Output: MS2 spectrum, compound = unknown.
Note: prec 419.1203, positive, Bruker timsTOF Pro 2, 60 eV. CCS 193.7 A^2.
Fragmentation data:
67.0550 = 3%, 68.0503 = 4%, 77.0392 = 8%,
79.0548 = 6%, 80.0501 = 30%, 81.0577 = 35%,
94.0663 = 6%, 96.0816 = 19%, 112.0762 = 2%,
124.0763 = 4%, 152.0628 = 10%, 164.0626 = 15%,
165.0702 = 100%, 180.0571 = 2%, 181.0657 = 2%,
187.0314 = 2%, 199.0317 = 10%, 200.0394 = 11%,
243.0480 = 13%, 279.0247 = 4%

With [M+H]+ as the ion type, we get M = 419.1203 - 1.0073 = 418.1130.
Only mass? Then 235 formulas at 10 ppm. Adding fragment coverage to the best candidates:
C24H16F2N2O3 +0.3 ppm, 100%
C18H18N4O8 +1.3 ppm, 100%
C21H23ClN2O3S +2.9 ppm, 100%
Both C21H23ClN2O3S and C18H18N4O8 account for the product ions equally. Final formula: C21H23ClN2O3S (+2.9 ppm, RDBE 11).
Reading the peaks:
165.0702 C13H9+, loss of C8H15ClN2O3S
164.0626 C13H8+, loss of C8H16ClN2O3S
96.0816 C6H10N+, loss of C15H14ClNO3S
81.0577 C5H7N+, loss of C16H17ClNO3S
80.0501 C5H6N+, loss of C16H18ClNO3S
The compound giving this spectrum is [(4-chlorophenyl)(3-methanesulfonylphenyl)methyl][(5-ethyl-3-methyl-1,2-oxazol-4-yl)methyl]amine, C21H23ClN2O3S, SMILES CCc1onc(C)c1CNC(c1ccc(Cl)cc1)c1cccc(S(C)(=O)=O)c1.
